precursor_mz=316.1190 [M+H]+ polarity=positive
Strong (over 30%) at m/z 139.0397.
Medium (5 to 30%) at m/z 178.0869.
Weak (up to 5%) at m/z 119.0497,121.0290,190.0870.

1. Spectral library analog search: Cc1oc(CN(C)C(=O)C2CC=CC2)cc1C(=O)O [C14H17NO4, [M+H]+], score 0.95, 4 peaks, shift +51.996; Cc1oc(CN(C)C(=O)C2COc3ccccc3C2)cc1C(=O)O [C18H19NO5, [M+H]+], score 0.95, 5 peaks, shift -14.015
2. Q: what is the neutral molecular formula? C17H17NO5
3. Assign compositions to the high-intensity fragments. 178.0869 C10H12NO2+; 139.0397 C7H7O3+; 121.0290 C7H5O2+
4. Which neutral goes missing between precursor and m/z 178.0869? C7H6O3
5. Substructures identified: carboxylic acid; amide; benzene ring; furan
6. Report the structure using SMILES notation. Cc1oc(CN(C)C(=O)C2COc3ccccc32)cc1C(=O)O
7. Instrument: Bruker timsTOF Pro 2
8. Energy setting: 20 eV
9. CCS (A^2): 174.8
